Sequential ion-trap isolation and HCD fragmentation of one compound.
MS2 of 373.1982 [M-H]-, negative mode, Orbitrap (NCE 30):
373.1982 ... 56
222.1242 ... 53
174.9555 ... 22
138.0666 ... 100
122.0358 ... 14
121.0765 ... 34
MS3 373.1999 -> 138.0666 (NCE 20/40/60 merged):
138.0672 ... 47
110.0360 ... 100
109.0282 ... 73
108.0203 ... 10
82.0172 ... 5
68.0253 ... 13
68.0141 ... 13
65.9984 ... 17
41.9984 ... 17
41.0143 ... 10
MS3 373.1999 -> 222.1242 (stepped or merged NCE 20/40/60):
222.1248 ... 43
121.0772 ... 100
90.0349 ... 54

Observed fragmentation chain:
C18H25N6O3- -(C12H17N3O2)-> C6H8N3O-
C18H25N6O3- -(C7H9N3O)-> C11H16N3O2-
{"formula": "C18H26N6O3", "smiles": "CCOc1cc(NCC2CC(=O)N(CCOC)C2c2cnn(C)c2)ncn1"}
